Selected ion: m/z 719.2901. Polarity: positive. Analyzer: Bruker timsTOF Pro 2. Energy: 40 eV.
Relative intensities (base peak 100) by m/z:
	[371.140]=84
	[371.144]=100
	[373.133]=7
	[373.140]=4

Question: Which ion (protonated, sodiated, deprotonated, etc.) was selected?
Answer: [2M+Na]+
Question: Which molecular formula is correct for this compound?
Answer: C18H24N2O3S
